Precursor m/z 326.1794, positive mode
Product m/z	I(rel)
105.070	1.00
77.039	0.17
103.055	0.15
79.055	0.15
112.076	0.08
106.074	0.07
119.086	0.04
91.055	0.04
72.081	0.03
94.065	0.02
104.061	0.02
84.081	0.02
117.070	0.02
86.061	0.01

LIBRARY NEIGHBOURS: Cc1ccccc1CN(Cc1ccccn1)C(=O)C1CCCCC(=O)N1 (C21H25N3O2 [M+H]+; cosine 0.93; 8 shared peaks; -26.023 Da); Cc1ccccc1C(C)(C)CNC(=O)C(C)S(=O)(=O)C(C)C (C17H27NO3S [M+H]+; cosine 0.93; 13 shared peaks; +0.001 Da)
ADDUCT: [M+H]+
FORMULA: C17H27NO3S
FRAGMENTS: 119.086 C9H11+; 79.055 C6H7+; 77.039 C6H5+
DIAGNOSTIC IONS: 77.039 = phenyl
SMILES: CCCS(=O)(=O)C(C)C(=O)NCC(C)(C)c1ccccc1C
INSTRUMENT: Bruker timsTOF Pro 2
COLLISION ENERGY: 60 eV
CCS: 173.8
